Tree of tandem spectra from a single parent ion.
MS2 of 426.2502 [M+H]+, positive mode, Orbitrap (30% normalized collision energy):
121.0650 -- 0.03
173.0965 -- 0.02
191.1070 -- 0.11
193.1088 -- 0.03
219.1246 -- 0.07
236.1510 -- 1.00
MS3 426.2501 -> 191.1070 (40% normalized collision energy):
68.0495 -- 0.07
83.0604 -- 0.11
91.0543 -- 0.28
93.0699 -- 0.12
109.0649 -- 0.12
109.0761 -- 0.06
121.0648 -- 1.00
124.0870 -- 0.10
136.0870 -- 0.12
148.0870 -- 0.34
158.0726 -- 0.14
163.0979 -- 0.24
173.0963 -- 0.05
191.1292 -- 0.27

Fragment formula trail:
C23H32N5O3+ -(C11H17N5O)-> C12H15O2+
Q: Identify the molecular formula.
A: C23H31N5O3
Q: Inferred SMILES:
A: COc1ccccc1CC(C)CC(=O)N1CCN(c2nnc(C)c(C)c2C(N)=O)CC1
